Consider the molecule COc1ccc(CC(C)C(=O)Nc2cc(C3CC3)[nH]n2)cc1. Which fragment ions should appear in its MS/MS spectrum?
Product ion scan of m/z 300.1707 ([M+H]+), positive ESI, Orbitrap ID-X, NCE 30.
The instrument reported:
**intense [over 30%]** 124.0865 [C6H10N3+],121.0644 [C8H9O+]
**moderate [5 to 30%]** 300.1712 [C17H22N3O2+],282.1605 [C17H20N3O+],149.0958 [C10H13O+]
**faint [up to 5%]** 159.0802 [C11H11O+]
